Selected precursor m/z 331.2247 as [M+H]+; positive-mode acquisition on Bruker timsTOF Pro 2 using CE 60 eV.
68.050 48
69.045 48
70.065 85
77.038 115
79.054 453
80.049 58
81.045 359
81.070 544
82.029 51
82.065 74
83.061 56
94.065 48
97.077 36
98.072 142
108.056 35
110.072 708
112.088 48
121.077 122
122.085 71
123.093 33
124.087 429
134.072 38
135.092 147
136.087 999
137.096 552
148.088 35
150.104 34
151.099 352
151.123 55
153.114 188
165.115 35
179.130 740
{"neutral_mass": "330.2168", "formula": "C17H26N6O", "fragments": "179.130 C9H15N4+, 136.087 C7H10N3+, 110.072 C5H8N3+, 81.070 C6H9+, 79.054 C6H7+", "rdbe": "8", "smiles": "C1CC=CC(NC(=O)N2CC(N3CCn4c(CC)nnc4C3)C2)C1"}
